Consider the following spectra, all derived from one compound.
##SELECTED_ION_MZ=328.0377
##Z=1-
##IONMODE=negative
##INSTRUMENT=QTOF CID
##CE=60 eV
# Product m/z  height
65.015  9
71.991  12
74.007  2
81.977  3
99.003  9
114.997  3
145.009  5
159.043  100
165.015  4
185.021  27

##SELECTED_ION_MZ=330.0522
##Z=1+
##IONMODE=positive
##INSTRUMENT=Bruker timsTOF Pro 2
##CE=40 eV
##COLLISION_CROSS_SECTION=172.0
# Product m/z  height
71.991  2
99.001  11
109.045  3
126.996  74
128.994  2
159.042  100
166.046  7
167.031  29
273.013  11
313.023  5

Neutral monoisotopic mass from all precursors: 329.0450 from 328.0377 as [M-H]-; 329.0449 from 330.0522 as [M+H]+.
Q: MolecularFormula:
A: C13H10F3N3O2S
Q: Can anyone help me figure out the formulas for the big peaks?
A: from the [M+H]+ precursor, 273.013 C13H6FN2O2S+; 166.046 C9H6F2N+; 159.042 C8H6F3+; 126.996 C4H3N2OS+; 99.001 C3H3N2S+
Q: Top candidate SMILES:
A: NC(=O)c1csc(NC(=O)Cc2cccc(C(F)(F)F)c2)n1
